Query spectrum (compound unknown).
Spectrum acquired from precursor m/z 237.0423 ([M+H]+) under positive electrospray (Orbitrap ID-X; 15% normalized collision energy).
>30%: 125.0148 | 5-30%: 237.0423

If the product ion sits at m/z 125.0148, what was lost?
C4H4N2O2
Empirical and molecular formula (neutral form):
C11H9ClN2O2
Calculate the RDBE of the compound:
8
Predicted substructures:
carboxylic acid, benzene ring, pyrazole, aryl chloride
SMILES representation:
c1nn(Cc2cccc(Cl)c2)cc1C(=O)O
